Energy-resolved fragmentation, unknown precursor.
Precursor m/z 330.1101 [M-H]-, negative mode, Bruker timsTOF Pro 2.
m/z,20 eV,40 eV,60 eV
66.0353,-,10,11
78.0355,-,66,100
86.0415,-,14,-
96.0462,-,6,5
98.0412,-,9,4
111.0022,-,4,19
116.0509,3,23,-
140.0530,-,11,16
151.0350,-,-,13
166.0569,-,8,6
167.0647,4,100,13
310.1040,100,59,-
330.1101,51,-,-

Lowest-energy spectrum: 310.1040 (C14H17FN3O2S-) on top. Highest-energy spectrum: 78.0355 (C5H4N-) on top.
Fragments: 310.1040 C14H17FN3O2S-; 167.0647 C8H11N2S-; 111.0022 C4H3N2S-; 86.0415 C4H5FN-; 78.0355 C5H4N-; 66.0353 C4H4N-
Formula: C14H19F2N3O2S
Smiles: CC1(C)CCc2sc(NC(=O)N3CCOCC(F)(F)C3)nc21
